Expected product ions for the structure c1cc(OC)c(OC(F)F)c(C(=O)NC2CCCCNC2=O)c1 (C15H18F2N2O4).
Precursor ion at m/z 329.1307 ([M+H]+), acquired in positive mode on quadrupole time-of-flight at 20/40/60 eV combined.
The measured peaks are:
++ [5-30%] | 135.032 [C7H5NO2+] 119.013 [C7H3O2+] 110.017 309.125 [C15H18FN2O4+] 84.081 [C5H10N+] 178.050 [C9H8NO3+] 261.124 [C14H17N2O3+] 153.036 95.029 77.039 [C6H5+]
+++ [30-100%] | 289.119 [C15H17N2O4+] 201.037 [C9H7F2O3+] 150.055 [C8H8NO2+] 112.076 [C6H10NO+] 151.039 [C8H7O3+] 138.012
